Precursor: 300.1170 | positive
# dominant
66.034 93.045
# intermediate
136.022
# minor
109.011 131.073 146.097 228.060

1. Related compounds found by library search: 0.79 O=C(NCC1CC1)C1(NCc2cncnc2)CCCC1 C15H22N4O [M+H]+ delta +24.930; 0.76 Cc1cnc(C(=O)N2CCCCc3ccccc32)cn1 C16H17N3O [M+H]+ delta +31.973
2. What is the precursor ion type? [M+H]+
3. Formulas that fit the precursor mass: C8H19ClFN7S (+0.7 ppm), C16H17N3OS (+1.6 ppm), C8H13F4N7O (-6.8 ppm); 33 CHNOPSFCl formulas within 10 ppm
4. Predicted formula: C16H17N3OS
5. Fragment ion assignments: 136.022 C7H6NS+; 109.011 C6H5S+; 93.045 C5H5N2+
6. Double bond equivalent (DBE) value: 10
7. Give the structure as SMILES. Cc1cnc(C(=O)N2CCC(C)Sc3ccccc32)cn1
8. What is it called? 2-methyl-5-(5-methylpyrazine-2-carbonyl)-2,3,4,5-tetrahydro-1,5-benzothiazepine
9. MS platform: Bruker timsTOF Pro 2
10. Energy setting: 60 eV
11. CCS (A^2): 164.9
